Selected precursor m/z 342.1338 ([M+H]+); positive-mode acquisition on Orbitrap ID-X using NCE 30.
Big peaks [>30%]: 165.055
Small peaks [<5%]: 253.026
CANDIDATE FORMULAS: C19H19NO5 (+0.6 ppm), C14H22F3NO3S (-2.1 ppm), C14H20ClN5O3 (+3.1 ppm), C13H28NO3PS2 (+5.0 ppm); 28 CHNOPSFCl formulas within 5 ppm
FORMULA: C19H19NO5
NAME: 2-(2,5-dimethoxybenzoyl)-1,2,3,4-tetrahydroisoquinoline-5-carboxylic acid
SMILES: COc1ccc(OC)c(C(=O)N2CCc3c(cccc3C(=O)O)C2)c1
